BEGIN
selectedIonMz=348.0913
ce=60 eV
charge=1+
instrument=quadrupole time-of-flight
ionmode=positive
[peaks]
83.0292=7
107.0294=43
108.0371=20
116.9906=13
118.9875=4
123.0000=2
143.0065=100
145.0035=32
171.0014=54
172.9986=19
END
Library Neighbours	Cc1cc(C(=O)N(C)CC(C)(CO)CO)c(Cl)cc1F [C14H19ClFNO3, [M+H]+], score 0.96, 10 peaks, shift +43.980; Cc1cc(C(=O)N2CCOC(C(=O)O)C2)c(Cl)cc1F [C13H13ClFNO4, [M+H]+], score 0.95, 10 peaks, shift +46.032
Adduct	[M+H]+
Candidate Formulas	C17H15ClFN3O2 (+1.0 ppm), C12H16Cl2FN7 (+3.4 ppm), C18H10FN5O2 (+6.3 ppm); 79 CHNOPSFCl formulas within 10 ppm
Formula	C17H15ClFN3O2
Fragments	171.0014 C8H5ClFO+, 143.0065 C7H5ClF+, 107.0294 C7H4F+
Groups	amide, benzene ring, furan, pyrazole, aryl fluoride, aryl chloride
Smiles	Cc1ccc(-c2n[nH]c(NC(=O)c3ccc(C)c(Cl)c3F)c2C)o1
